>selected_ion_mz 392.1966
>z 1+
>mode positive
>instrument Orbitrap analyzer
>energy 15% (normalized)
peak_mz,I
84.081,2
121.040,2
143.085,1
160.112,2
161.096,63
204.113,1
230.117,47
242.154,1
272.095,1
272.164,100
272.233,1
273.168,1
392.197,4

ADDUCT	[M+H]+
FORMULA	C23H25N3O3
GROUPS	amide; nitrile; benzene ring; pyridine; piperidine
SMILES	N#Cc1cccnc1OC1CCN(C(=O)C2(c3ccccc3)CCOCC2)CC1
